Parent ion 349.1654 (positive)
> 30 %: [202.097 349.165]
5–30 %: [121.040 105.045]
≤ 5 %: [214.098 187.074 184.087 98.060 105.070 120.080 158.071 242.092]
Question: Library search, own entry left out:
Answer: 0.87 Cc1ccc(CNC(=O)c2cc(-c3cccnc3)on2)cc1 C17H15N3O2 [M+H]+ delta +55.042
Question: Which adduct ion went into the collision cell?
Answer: [M+H]+
Question: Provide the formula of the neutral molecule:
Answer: C20H20N4O2
Question: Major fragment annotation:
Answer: 214.098 C12H12N3O+; 202.097 C11H12N3O+; 187.074 C10H9N3O+; 121.040 C6H5N2O+; 105.045 C6H5N2+
Question: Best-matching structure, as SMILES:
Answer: CCc1cc(=O)n(CC(=O)Nc2ccccc2C)c(-c2ccncc2)n1
Question: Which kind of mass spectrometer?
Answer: Orbitrap ID-X
Question: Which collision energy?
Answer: NCE 20/45/60 merged
